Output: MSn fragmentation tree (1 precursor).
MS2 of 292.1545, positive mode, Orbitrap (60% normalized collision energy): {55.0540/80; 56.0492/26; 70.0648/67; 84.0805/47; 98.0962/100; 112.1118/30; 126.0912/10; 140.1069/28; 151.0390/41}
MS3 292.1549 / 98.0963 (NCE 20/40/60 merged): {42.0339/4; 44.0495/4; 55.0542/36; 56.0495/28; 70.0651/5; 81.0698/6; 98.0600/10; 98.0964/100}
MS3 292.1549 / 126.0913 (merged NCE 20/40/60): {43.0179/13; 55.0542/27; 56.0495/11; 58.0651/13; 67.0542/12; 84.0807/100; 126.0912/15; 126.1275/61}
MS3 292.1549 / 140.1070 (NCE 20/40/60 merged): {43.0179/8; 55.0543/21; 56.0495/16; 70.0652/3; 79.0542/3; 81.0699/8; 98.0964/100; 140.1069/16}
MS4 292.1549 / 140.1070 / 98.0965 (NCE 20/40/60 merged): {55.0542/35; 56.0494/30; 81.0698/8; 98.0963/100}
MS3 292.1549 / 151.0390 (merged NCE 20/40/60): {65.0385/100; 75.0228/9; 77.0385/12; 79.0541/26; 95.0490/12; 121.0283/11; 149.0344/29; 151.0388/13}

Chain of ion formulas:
C16H22NO4+, minus C10H10O4 gives C6H12N+
C16H22NO4+, minus C9H10O3 gives C7H12NO+
C16H22NO4+, minus C8H8O3 gives C8H14NO+, minus C2H2O gives C6H12N+
C16H22NO4+, minus C8H15NO gives C8H7O3+
Question: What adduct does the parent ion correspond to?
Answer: [M+H]+
Question: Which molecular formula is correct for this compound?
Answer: C16H21NO4
Question: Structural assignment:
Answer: CC1CCCC(C)N1C(=O)COc1ccc(C(=O)O)cc1
